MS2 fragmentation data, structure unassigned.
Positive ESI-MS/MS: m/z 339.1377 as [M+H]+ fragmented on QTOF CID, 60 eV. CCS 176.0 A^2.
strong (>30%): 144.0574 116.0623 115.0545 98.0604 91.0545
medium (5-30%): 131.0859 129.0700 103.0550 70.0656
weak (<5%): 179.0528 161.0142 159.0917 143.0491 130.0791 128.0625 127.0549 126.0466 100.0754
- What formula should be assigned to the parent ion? C16H23N2O4S+
- Formula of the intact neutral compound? C16H22N2O4S
- Proposed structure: CC1OCCN(S(=O)(=O)c2ccc3c(c2)CCCC3)C1C(N)=O
